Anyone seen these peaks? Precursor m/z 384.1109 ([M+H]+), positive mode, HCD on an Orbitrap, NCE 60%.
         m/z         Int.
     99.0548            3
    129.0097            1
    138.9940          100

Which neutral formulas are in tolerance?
C20H18ClN3O3 (-0.1 ppm), C17H25Cl2F2NS (-4.3 ppm), C21H13N5O3 (+4.7 ppm); 65 CHNOPSFCl formulas within 5 ppm
Anyone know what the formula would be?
C20H18ClN3O3
Identify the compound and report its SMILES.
Cc1cc(NC(=O)C(Cc2ccccc2)NC(=O)c2ccccc2Cl)no1
